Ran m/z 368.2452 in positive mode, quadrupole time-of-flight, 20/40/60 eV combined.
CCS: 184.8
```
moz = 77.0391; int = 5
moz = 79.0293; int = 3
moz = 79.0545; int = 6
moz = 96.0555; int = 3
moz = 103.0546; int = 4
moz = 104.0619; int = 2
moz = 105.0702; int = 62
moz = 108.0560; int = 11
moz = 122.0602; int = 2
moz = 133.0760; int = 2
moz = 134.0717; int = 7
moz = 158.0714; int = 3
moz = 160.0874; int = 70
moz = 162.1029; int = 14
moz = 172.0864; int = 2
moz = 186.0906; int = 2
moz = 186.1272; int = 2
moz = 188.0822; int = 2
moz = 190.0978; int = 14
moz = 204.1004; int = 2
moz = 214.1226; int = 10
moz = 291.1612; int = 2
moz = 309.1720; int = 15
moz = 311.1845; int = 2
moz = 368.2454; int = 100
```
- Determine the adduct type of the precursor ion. [M+H]+
- Formulas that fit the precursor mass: C21H29N5O (+1.9 ppm), C17H34FNO6 (+2.5 ppm), C18H35F2NO2S (+6.2 ppm), C19H39Cl2NO (-8.0 ppm); 23 CHNOPSFCl formulas within 10 ppm
- What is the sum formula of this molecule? C21H29N5O
- Motif-indicating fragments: 77.0391 = phenyl
- Which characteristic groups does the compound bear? amide; tertiary amine; benzene ring; piperidine; pyrimidine
- Proposed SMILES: CCN(C)Cc1cccc(CNC(=O)C2CCN(c3ncccn3)CC2)c1
